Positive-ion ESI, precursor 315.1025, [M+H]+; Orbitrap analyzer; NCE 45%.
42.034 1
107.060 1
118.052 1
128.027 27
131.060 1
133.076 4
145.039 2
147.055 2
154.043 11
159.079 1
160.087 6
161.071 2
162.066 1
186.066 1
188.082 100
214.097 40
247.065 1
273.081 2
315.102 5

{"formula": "C14H14N6OS", "precursor_ion": "C14H15N6OS+", "smiles": "c1coc(-c2ccc(N3CCN(c4nncs4)CC3)nn2)c1"}
